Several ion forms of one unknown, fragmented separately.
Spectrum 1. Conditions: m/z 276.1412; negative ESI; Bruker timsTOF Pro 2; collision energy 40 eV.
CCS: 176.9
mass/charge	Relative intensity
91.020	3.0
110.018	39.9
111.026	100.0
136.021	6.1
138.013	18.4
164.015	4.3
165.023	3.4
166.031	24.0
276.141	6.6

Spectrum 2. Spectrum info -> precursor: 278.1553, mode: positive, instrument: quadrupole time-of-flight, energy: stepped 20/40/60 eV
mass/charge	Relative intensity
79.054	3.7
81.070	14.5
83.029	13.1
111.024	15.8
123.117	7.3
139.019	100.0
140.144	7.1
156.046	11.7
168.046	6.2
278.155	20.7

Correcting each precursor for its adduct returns 277.1485 from 276.1412 as [M-H]-, 277.1480 from 278.1553 as [M+H]+.
Assigned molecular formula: C16H20FNO2. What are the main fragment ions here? from the [M-H]- precursor, 166.031 C8H5FNO2-; 138.013 C7H3FO2-; 136.021 C7H3FNO-; 111.026 C6H4FO-; 110.018 C6H3FO-. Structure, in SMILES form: O=C(NC1CC1C1CCCCC1)c1ccc(O)c(F)c1.
